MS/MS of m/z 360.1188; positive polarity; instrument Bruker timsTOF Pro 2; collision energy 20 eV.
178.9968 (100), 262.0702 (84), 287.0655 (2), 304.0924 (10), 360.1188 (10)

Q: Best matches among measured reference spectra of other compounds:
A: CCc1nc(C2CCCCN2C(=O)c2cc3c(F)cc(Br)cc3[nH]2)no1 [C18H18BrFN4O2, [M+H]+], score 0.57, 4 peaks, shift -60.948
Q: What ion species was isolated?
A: [M+H]+
Q: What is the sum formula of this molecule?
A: C18H18FN3O2S
Q: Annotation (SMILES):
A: CCc1nc(C2CCCCN2C(=O)c2cc3cc(F)ccc3s2)no1
